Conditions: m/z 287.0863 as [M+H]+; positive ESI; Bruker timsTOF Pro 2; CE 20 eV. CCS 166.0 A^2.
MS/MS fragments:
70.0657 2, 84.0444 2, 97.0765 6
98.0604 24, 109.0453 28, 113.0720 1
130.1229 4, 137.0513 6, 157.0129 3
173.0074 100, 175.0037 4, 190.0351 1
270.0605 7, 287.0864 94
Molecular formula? C12H15FN2O3S. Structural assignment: C1(NS(=O)(=O)c2ccc(F)c(C)c2)CCC(=O)NC1.
